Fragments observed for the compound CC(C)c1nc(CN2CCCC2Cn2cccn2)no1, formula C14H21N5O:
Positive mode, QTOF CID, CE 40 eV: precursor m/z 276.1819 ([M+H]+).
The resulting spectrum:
81.057 Th / 3 C5H7N+
82.065 Th / 3 C5H8N+
84.081 Th / 5 C5H10N+
94.065 Th / 4 C6H8N+
96.081 Th / 100 C6H10N+
138.103 Th / 8 C7H12N3+
Ion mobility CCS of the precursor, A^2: 163.6
